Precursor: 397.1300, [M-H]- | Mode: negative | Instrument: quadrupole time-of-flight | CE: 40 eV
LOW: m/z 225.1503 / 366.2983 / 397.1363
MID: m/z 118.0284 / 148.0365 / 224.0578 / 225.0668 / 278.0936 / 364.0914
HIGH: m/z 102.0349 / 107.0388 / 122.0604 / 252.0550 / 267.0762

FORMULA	C23H18N4O3
SMILES	c1(C(=O)Nc2ccccc2C(=O)Nc2cccc(OC)c2)cnc2ccccc2n1
NAME	N-{2-[(3-methoxyphenyl)carbamoyl]phenyl}quinoxaline-2-carboxamide
